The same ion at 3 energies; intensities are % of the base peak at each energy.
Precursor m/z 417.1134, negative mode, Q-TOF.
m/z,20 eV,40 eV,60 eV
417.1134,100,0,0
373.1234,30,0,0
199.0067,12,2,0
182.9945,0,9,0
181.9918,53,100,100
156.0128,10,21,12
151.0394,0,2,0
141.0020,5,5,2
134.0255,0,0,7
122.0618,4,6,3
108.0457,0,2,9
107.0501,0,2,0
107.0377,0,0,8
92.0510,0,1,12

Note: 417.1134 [C20H21N2O6S-] is the top peak at low CE, replaced by 181.9918 [C7H4NO3S-] once the energy is high.
adduct: [M-H]-
formula: C20H22N2O6S
name: methyl 2-({4-[(3-hydroxyphenyl)carbamoyl]piperidin-1-yl}sulfonyl)benzoate
smiles: COC(=O)c1ccccc1S(=O)(=O)N1CCC(C(=O)Nc2cccc(O)c2)CC1
